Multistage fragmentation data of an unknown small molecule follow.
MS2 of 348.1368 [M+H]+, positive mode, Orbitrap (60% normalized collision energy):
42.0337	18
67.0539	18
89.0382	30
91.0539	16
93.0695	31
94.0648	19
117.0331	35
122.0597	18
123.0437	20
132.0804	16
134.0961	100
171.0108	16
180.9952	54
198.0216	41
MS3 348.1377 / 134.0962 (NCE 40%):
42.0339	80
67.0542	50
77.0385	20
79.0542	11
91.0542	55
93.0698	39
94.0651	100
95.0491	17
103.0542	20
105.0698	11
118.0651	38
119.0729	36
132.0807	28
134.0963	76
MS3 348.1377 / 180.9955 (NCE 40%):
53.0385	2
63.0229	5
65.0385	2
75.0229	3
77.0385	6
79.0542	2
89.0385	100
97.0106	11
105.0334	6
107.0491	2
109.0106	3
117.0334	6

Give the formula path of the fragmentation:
C17H22N3O3S+, minus C8H10N2O3S gives C9H12N+
C17H22N3O3S+, minus C9H17N3 gives C8H5O3S+
Write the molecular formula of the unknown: C17H21N3O3S. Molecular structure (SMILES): C1CC(c2cccn2C)N(C(=O)c2cccc(S(N)(=O)=O)c2C)C1.
